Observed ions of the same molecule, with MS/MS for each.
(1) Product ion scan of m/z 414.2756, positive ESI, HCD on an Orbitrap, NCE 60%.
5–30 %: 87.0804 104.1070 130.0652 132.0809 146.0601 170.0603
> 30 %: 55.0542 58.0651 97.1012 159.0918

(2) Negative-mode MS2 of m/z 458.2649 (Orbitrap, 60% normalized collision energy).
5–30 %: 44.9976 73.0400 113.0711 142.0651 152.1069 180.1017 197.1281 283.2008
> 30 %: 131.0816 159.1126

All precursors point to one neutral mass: 413.2683 from 414.2756 as [M+H]+, 413.2667 from 458.2649 as [M+HCOO]-.
Question: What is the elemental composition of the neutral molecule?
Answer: C24H35N3O3
Question: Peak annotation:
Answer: from the [M+HCOO]- precursor, 283.2008 C15H27N2O3-, 197.1281 C10H17N2O2-, 180.1017 C10H14NO2-, 159.1126 C7H15N2O2-, 152.1069 C9H14NO-
Question: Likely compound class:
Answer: Organic acids and derivatives > Carboxylic acids and derivatives > Amino acids, peptides, and analogues
Question: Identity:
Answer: N-(3-ETHOXYPROPYL)-3-(1H-INDOL-3-YL)-2-[(4-METHYLCYCLOHEXYL)FORMAMIDO]PROPANAMIDE
Question: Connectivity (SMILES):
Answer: CCOCCCNC(=O)C(Cc1c[nH]c2ccccc12)NC(=O)C1CCC(C)CC1
